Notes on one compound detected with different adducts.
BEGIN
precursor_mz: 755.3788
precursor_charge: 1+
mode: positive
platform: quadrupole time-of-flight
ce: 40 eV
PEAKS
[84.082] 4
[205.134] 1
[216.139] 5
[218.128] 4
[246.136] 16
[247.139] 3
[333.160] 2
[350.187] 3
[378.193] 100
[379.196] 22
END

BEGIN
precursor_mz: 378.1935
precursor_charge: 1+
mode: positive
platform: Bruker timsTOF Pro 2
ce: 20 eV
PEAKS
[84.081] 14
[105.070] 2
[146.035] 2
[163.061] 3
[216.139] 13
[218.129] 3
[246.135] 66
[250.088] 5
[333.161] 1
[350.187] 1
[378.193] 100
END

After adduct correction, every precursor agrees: 377.1858 from 755.3788 as [2M+H]+, 377.1862 from 378.1935 as [M+H]+.
Formula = C21H23N5O2
Fragments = from the [2M+H]+ precursor, 378.193 C21H24N5O2+, 246.136 C12H16N5O+, 216.139 C14H18NO+, 84.082 C5H10N+
Smiles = O=C(NC1CCN(C(=O)CCc2ccccc2)CC1)c1cccc2nn[nH]c12
